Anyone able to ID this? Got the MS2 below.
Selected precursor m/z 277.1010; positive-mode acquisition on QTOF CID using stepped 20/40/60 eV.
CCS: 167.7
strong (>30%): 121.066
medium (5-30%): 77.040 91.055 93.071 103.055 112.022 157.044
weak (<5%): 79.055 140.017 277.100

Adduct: [M+H]+
Formula: C14H16N2O2S
Smiles: Cc1nc(CC(=O)NC2CCCc3occc32)cs1
